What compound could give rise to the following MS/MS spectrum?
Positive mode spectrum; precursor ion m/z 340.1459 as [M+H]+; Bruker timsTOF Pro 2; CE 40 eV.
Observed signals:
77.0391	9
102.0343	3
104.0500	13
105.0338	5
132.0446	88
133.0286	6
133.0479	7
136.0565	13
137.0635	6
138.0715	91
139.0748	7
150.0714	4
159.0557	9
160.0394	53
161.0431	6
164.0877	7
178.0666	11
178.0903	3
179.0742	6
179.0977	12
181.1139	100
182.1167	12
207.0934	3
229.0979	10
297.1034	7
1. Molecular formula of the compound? C19H18FN3O2
2. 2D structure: O=C(Cc1noc2ccccc12)N1CCN(c2ccc(F)cc2)CC1
